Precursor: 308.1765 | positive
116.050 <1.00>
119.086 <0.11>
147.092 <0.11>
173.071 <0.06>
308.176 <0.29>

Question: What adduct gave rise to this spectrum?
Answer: [M+H]+
Question: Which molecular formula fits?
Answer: C19H21N3O
Question: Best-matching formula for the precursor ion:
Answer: C19H22N3O+
Question: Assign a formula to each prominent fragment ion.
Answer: 173.071 C10H9N2O+; 147.092 C9H11N2+; 119.086 C9H11+; 116.050 C8H6N+
Question: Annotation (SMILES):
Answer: Cc1cccc(CCNC(=O)N(C)Cc2cccc(C#N)c2)c1
Question: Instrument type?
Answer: Bruker timsTOF Pro 2
Question: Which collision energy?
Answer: 20 eV
Question: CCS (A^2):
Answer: 172.5
